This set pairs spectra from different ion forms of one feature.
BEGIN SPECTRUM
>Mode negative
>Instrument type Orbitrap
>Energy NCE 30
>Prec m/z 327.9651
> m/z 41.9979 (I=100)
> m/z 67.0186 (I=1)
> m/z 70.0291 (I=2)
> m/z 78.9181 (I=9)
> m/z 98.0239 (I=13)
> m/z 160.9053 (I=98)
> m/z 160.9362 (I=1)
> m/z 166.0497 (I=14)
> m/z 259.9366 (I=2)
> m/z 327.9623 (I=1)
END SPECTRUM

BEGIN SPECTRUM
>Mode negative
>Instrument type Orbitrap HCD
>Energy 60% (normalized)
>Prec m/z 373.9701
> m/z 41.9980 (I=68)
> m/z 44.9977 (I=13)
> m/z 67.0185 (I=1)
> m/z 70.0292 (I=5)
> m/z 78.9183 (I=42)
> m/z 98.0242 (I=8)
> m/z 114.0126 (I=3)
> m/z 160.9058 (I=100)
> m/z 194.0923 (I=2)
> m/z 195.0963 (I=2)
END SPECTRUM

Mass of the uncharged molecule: 328.9724 from 327.9651 as [M-H]-; 328.9719 from 373.9701 as [M+HCOO]-.
Composition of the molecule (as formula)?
C12H12BrNO3S
Major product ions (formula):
from the [M+HCOO]- precursor, 160.9058 C4H2BrS-; 98.0242 C4H4NO2-; 78.9183 Br-; 70.0292 C3H4NO-; 41.9980 CNO-
Resolved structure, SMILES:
CC(O)(CNC(=O)c1cc(Br)cs1)c1ccco1
